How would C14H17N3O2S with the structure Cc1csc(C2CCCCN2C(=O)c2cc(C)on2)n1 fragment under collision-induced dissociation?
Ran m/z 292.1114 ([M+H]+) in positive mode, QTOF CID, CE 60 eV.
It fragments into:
"110.024","100"
"137.030","32"
"138.037","28"
"112.022","26"
"113.029","25"
"150.037","21"
"139.045","17"
"152.053","16"
"100.022","15"
"72.003","14"
"126.038","13"
"70.995","12"
CCS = 164.4
